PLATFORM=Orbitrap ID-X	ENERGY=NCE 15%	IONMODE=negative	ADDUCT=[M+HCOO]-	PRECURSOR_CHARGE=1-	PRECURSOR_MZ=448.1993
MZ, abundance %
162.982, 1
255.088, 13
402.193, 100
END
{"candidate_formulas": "C23H25N5O2 (+0.7 ppm), C19H30FNO7 (+1.2 ppm), C12H28ClF2N9O2 (-2.9 ppm), C13H32ClFN7O2P (-4.1 ppm); 42 CHNOPSFCl formulas within 5 ppm", "formula": "C23H25N5O2", "fragments": "402.193 C23H24N5O2-, 255.088 C13H11N4O2-", "neutral_losses": "CH2O2 (formic acid from the adduct) to 402.193", "smiles": "Cc1cc(C)c(N2CC(C(=O)NCc3ccnc(-n4ccnc4)c3)CC2=O)c(C)c1"}
